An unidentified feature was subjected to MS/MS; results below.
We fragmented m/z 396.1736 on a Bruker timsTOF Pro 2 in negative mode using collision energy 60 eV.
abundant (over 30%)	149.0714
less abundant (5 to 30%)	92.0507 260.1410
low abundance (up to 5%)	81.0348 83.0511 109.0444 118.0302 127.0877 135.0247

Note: [M-H]- assumed; M = 396.1736 + 1.0073 = 397.1809 Da.
Accurate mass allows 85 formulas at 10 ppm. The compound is C22H24FN3O3 (+1.8 ppm, 12 rings plus double bonds).
Breaking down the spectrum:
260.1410 C14H18N3O2-, loss of C8H5FO
149.0714 C8H9N2O-, loss of C14H14FNO2
92.0507 C6H6N-, loss of C16H17FN2O3
Substructure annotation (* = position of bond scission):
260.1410 *N1CCCC(C(=O)Nc2cccc(C(=O)NC)c2)C1
149.0714 *Nc1cccc(C(=O)NC)c1
92.0507 *Nc1cccc(*)c1
Confirmed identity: 1-[2-(4-fluorophenyl)acetyl]-N-[3-(methylcarbamoyl)phenyl]piperidine-3-carboxamide, C22H24FN3O3, CNC(=O)c1cccc(NC(=O)C2CCCN(C(=O)Cc3ccc(F)cc3)C2)c1
